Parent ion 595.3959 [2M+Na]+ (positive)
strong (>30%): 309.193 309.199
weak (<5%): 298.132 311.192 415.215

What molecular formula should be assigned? C18H26N2O. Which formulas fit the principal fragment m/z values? 309.193 C18H26N2NaO+. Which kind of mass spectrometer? Bruker timsTOF Pro 2. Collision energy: 20 eV. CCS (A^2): 242.4.
